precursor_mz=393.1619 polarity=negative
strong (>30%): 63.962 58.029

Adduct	[M+Cl]-
Neutral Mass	358.1926
Formula	C17H30N2O4S
Smiles	CC(=O)N1CC2(C1)C(C(=O)NC(C)(C)CC(C)(C)C)CCS2(=O)=O
Name	2-acetyl-5,5-dioxo-N-(2,4,4-trimethylpentan-2-yl)-5lambda6-thia-2-azaspiro[3.4]octane-8-carboxamide
Instrument	Orbitrap ID-X
Collision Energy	NCE 60%
